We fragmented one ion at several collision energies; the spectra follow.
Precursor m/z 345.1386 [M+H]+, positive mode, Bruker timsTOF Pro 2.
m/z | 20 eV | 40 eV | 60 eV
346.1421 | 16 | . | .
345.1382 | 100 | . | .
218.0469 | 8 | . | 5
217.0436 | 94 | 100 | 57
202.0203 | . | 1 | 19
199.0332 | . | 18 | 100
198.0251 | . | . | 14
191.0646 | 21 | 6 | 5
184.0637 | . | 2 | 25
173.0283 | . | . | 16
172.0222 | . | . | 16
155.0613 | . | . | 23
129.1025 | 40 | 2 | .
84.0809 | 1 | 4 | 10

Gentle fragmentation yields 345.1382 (C17H21N4O2S+) as the main ion, while stronger fragmentation makes 199.0332 (C11H7N2S+) the main ion.
1. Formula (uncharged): C17H20N4O2S
2. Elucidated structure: Cc1cc(-c2ncccc2NC(=O)N2CCCC(C(N)=O)C2)cs1
